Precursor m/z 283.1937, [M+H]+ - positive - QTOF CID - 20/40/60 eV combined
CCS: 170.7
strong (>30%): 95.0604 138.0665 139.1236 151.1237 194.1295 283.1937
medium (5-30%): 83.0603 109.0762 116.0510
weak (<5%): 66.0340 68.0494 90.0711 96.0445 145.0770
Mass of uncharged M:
282.1856
Assignment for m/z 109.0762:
C6H9N2+
How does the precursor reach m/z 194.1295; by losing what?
C4H8FN
Which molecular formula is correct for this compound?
C14H23FN4O
Proposed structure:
CCCCn1cc(CNC(=O)N2CCC(F)C2)c(C)n1
Compound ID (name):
(3S)-N-[(1-butyl-3-methyl-1H-pyrazol-4-yl)methyl]-3-fluoropyrrolidine-1-carboxamide
